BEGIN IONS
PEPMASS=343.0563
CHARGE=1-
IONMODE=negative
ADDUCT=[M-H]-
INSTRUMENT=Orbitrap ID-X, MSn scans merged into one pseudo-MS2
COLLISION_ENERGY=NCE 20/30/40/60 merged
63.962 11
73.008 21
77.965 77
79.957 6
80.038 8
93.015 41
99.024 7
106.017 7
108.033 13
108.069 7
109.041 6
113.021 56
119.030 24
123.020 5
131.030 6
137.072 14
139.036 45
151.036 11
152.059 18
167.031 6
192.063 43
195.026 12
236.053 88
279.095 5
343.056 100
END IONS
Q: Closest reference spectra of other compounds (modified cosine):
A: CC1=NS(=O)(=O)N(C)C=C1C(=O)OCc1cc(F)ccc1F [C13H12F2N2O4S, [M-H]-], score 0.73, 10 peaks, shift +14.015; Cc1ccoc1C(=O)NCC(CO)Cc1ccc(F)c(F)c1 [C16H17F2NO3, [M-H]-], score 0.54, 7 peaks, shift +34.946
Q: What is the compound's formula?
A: C14H14F2N2O4S
Q: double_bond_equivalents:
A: 8
Q: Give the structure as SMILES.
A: Fc1cc(F)cc(COC(=O)C2=CN(CC)S(=O)(=O)N=C2C)c1
Q: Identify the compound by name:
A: 3,5-DIFLUOROBENZYL 2-ETHYL-5-METHYL-2H-1,2,6-THIADIAZINE-4-CARBOXYLATE 1,1-DIOXIDE
